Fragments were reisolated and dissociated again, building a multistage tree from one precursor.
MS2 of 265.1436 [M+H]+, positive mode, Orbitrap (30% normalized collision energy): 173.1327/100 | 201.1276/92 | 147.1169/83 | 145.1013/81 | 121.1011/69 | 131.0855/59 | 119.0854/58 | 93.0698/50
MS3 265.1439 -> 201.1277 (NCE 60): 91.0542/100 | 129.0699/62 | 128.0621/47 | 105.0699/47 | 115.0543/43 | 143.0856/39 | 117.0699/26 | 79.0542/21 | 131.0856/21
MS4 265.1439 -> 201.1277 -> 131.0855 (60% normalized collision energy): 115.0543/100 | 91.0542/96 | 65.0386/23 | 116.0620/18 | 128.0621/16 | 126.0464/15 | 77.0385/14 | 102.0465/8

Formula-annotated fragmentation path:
C15H21O4+ -(CH4O3)-> C14H17O+ -(C4H6O)-> C10H11+
FORMULA: C15H20O4
NP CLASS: Terpenoids > Sesquiterpenoids > Secogermacrane sesquiterpenoids
SMILES: C=C1C(=O)OCC1CC=C(C)CC1CC(C)C(=O)O1
NAME: (4R)-3-methylidene-4-[(E)-3-methyl-4-(4-methyl-5-oxooxolan-2-yl)but-2-enyl]oxolan-2-one
